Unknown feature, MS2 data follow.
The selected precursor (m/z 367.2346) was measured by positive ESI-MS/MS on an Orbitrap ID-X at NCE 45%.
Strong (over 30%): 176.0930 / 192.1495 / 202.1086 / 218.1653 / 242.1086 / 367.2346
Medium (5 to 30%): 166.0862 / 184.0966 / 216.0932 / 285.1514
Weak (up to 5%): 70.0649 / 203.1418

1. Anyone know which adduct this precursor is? [M+H]+
2. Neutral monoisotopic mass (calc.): 366.2280
3. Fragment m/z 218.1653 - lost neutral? C6H7N5
4. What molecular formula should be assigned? C19H26N8
5. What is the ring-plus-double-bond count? 11
6. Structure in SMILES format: N1(c2ncnc3ncn(C)c23)CCN(c2cc(C(C)(C)C)nc(C)n2)CC1
